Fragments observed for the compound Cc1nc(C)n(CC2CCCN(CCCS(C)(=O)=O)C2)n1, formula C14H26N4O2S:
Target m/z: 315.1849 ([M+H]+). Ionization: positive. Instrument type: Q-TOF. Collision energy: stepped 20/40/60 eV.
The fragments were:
315.185 100 C14H27N4O2S+
121.032 42 C4H9O2S+
218.121 33 C10H20NO2S+
164.074 25 C6H14NO2S+
138.128 14 C9H16N+
110.097 8 C7H12N+
136.087 5 C7H10N3+
96.081 5 C6H10N+
84.081 3 C5H10N+
112.087 3 C5H10N3+
78.985 2 CH3O2S+
123.028 2
CCS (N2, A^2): 174.1
